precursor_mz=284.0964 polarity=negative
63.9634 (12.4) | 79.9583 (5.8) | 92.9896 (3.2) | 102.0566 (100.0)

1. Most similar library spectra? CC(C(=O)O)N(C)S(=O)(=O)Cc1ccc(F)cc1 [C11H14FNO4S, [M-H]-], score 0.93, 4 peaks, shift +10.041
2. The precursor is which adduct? [M-H]-
3. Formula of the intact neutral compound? C13H19NO4S
4. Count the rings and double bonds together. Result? 5
5. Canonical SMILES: CCc1ccc(CS(=O)(=O)N(C)C(C)C(=O)O)cc1
6. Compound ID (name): 2-[N-methyl(4-ethylphenyl)methanesulfonamido]propanoic acid
7. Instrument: Bruker timsTOF Pro 2
8. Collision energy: 40 eV
9. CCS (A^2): 167.5
